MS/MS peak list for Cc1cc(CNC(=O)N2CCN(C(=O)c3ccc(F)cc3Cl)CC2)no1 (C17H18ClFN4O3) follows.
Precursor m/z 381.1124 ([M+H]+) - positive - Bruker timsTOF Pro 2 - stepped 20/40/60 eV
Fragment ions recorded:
strong (>30%): 156.9860 [C7H3ClFO+] 243.0700 [C11H13ClFN2O+]
medium (5-30%): 128.9908 [C6H3ClF+] 139.0509 269.0494 [C12H11ClFN2O2+] 381.1133 [C17H19ClFN4O3+]
weak (<5%): 96.0452
